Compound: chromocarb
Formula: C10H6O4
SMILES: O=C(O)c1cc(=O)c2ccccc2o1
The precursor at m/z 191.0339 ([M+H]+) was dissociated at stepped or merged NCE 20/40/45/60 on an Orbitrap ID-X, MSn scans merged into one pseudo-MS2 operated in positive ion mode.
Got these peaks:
  Peak m/z      Abund
---------------------
   51.0229         22
   65.0385          8
   77.0385         21
   91.0541         22
   95.0490         65
  147.0441         28
  191.0339        100
